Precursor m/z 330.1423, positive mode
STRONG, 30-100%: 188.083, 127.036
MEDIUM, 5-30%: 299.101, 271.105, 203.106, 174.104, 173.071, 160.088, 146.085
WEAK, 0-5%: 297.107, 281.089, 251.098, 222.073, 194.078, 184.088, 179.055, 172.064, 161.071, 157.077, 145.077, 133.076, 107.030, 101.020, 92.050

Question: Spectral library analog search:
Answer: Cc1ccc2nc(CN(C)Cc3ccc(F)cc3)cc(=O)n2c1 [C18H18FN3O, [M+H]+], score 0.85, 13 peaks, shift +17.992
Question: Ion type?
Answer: [M+H]+
Question: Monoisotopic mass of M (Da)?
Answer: 329.1340
Question: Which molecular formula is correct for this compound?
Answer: C18H17F2N3O
Question: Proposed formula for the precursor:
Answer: C18H18F2N3O+
Question: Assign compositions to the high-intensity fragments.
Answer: 299.101 C17H13F2N2O+, 203.106 C11H13N3O+, 188.083 C10H10N3O+, 173.071 C10H9N2O+, 172.064 C10H8N2O+, 127.036 C7H5F2+, 107.030 C7H4F+
Question: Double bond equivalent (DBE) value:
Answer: 11
Question: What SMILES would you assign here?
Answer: n12cc(C)ccc1nc(CN(C)Cc1ccc(F)c(F)c1)cc2=O
Question: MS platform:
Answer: Bruker timsTOF Pro 2
Question: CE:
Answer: 40 eV
Question: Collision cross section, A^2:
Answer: 171.4
